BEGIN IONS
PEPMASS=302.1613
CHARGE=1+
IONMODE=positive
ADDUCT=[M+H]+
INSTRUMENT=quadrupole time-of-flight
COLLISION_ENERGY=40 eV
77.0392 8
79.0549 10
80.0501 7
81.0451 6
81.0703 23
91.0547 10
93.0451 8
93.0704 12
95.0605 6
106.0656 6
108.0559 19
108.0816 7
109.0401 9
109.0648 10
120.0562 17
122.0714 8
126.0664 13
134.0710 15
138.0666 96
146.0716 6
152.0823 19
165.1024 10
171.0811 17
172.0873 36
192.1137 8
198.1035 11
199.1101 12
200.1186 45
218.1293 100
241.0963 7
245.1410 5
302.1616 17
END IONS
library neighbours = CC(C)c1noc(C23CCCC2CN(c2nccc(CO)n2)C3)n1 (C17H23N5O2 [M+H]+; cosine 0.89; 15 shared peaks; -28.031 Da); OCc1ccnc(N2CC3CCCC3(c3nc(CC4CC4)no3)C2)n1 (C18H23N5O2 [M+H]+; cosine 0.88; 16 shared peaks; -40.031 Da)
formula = C15H19N5O2
smiles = n1ccc(CO)nc1N1CC2CCCC2(c2nc(C)no2)C1
